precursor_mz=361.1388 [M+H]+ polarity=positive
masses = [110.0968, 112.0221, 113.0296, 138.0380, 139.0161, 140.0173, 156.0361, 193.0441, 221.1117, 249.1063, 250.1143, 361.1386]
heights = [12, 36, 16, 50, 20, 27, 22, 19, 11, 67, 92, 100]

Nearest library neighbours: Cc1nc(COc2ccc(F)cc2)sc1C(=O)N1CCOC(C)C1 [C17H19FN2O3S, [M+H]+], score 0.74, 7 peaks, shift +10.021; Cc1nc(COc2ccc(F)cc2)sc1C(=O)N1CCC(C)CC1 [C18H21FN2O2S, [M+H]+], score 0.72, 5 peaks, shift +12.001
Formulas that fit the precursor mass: C27H17F (+0.3 ppm), C19H21FN2O2S (+2.1 ppm), C11H18ClFN10O (-6.2 ppm), C18H29ClOS2 (-9.2 ppm); 96 CHNOPSFCl formulas within 10 ppm
Formula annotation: C19H21FN2O2S
Elemental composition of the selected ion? C19H22FN2O2S+
Which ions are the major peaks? 113.0296 C5H7NS+, 110.0968 C7H12N+
Ring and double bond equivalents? 10
Inferred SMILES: c1(COc2ccc(F)cc2)nc(C)c(C(=O)NCC2(C3CC3)CC2)s1
Instrument: Bruker timsTOF Pro 2
Energy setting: stepped 20/40/60 eV
Collision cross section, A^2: 195.2
